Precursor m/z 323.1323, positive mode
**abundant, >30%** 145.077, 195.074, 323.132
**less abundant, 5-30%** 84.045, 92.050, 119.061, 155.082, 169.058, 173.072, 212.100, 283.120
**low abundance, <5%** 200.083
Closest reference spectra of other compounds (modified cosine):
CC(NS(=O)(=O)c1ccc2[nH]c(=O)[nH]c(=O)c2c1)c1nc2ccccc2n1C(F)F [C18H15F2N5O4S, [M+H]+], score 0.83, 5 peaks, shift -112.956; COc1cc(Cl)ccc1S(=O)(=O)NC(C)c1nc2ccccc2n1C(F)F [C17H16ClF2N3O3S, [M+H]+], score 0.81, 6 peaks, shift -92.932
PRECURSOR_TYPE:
[M+H]+
Which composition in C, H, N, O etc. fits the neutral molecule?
C15H16F2N4O2
Which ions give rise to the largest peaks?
283.120 C15H15N4O2+; 212.100 C10H12F2N3+; 195.074 C10H9F2N2+; 169.058 C8H7F2N2+; 155.082 C7H11N2O2+; 84.045 C4H6NO+
2D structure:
CC(NC(=O)C1CCC(=O)N1)c1nc2ccccc2n1C(F)F
Instrument:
Bruker timsTOF Pro 2
Which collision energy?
stepped 20/40/60 eV
Collision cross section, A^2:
174.4
